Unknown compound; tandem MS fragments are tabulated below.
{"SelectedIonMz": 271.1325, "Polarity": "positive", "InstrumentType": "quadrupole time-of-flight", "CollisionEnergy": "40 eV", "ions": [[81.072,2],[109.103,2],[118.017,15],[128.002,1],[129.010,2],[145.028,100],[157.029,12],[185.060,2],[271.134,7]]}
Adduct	[M+H]+
Neutral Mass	270.1247
Precursor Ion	C12H20ClN4O+
Fragments	157.029 C5H6ClN4+, 145.028 C4H6ClN4+
Formula	C12H19ClN4O
Rdbe	5
Groups	aniline nitrogen; pyrimidine; aryl chloride
Smiles	CC1(C)CC(CNc2ncnc(N)c2Cl)CCO1
